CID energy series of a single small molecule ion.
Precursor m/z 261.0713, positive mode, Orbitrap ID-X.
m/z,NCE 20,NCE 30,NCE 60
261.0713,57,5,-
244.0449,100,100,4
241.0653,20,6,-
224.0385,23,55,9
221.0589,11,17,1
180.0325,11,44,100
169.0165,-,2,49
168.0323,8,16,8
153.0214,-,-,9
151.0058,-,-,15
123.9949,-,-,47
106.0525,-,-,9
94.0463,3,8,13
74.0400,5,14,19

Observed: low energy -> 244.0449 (C10H9ClF2N3+) base peak; high energy -> 180.0325 (C8H7ClN3+) base peak.
Which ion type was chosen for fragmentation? [M+H]+
List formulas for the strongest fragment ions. 244.0449 C10H9ClF2N3+; 241.0653 C10H11ClFN4+; 224.0385 C10H8ClFN3+; 221.0589 C10H10ClN4+; 180.0325 C8H7ClN3+; 168.0323 C7H7ClN3+; 151.0058 C7H4ClN2+; 123.9949 C6H3ClN+
Formula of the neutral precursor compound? C10H11ClF2N4
Propose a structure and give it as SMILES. Cc1nc(NCC(F)(F)CN)c(Cl)cc1C#N
